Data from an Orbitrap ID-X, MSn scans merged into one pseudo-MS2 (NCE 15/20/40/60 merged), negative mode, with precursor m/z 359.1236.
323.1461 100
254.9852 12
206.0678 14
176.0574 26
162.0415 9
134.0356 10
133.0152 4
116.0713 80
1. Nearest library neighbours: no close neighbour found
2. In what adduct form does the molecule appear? [M+Cl]-
3. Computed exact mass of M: 324.1546
4. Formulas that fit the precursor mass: C13H28N2O3S2 (+0.2 ppm), C13H20N6O4 (-1.2 ppm), C8H20F4N6O3 (+2.8 ppm), C12H24N2O8 (+2.9 ppm), C10H21FN6O5 (-4.8 ppm); 16 CHNOPSFCl formulas within 5 ppm
5. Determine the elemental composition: C13H20N6O4
6. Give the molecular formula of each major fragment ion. 323.1461 C13H19N6O4-; 206.0678 C8H8N5O2-; 176.0574 C7H6N5O-; 134.0356 C6H4N3O-; 116.0713 C5H10NO2-
7. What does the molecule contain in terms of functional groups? ester, primary amine, imidazole, pyrimidine
8. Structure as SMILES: CC(C)C(N)C(=O)OCCOCn1cnc2c(=O)nc(N)[nH]c21
9. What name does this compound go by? Valacyclovir
